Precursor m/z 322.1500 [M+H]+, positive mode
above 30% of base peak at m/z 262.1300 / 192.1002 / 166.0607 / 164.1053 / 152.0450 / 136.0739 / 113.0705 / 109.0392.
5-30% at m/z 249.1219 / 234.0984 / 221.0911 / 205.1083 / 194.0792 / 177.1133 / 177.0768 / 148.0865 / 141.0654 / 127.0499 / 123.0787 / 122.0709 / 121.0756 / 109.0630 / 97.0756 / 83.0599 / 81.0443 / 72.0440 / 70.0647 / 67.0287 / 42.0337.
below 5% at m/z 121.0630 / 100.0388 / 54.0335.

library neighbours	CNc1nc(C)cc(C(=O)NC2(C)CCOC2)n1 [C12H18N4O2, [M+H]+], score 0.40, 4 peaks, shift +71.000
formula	C14H19N5O4
fragments	262.1300 C12H16N5O2+, 177.0768 C8H9N4O+, 136.0739 C6H8N4+
rdbe	8
smiles	COC(=O)Cn1c(N2CCCC2)nc2c1c(=O)n(C)c(=O)n2C
instrument	Orbitrap ID-X
collision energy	NCE 60
